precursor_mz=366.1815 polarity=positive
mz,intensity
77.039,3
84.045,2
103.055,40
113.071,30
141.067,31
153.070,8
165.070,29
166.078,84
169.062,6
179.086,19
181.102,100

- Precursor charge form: [M+H]+
- Which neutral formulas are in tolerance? C21H23N3O3 (+0.8 ppm), C18H24FN3O4 (-2.4 ppm), C20H28ClNO3 (-4.2 ppm), C17H27N5S2 (+9.4 ppm); 55 CHNOPSFCl formulas within 10 ppm
- Elemental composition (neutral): C21H23N3O3
- Structure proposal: CC1(C)NC(=O)N(CC(=O)NC(Cc2ccccc2)c2ccccc2)C1=O
- Identify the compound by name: 2-(4,4-dimethyl-2,5-dioxoimidazolidin-1-yl)-N-(1,2-diphenylethyl)acetamide
- MS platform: Bruker timsTOF Pro 2
- Which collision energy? 40 eV
- Collision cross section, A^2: 269.6
